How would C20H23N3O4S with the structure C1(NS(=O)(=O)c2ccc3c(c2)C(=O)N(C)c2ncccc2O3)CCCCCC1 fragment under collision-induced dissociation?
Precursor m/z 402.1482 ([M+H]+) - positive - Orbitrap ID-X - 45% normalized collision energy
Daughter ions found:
55.0541, 16 "C4H7+"
112.1119, 12 "C7H14N+"
197.0708, 7 "C12H9N2O+"
225.0659, 72 "C13H9N2O2+"
227.0814, 9 "C13H11N2O2+"
243.0763, 26
278.0597, 46 "C12H12N3O3S+"
289.0280, 9 "C13H9N2O4S+"
291.0313, 35
306.0544, 100 "C13H12N3O4S+"
374.1532, 10 "C19H24N3O3S+"
402.1481, 37 "C20H24N3O4S+"
